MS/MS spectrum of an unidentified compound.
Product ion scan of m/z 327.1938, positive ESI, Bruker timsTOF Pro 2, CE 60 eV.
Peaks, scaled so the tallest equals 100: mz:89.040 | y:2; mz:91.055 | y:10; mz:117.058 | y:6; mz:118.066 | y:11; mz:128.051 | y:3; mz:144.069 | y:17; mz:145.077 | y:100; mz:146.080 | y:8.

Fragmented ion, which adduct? [M+H]+. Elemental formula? C17H22N6O. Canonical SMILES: COC1CN(Cc2ccc3c(c2)ncn3C)CC1c1cn(C)nn1.
